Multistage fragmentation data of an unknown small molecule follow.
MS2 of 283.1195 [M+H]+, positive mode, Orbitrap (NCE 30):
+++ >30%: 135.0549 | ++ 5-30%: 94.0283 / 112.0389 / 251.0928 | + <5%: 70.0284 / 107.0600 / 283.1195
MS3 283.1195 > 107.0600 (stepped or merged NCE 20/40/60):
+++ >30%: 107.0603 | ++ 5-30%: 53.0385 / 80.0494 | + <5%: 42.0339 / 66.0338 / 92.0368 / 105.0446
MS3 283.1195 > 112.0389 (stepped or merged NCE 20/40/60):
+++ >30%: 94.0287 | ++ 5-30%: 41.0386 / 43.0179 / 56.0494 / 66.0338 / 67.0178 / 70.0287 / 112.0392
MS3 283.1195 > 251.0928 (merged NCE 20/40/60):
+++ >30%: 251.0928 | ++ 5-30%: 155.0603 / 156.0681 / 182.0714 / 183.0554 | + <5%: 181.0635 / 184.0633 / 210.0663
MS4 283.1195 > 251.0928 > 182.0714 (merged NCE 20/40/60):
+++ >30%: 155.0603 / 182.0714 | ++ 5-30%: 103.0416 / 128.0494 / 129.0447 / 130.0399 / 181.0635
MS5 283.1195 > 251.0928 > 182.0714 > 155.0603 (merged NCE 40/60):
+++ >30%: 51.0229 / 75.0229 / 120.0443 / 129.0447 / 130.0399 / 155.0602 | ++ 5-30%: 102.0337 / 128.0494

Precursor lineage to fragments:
C15H15N4O2+ -(C9H8N2O2)-> C6H7N2+
C15H15N4O2+ -(CH4O)-> C14H11N4O+
{"formula": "C15H14N4O2", "smiles": "COc1ccccc1-c1noc(-c2cnc(C)nc2C)n1"}
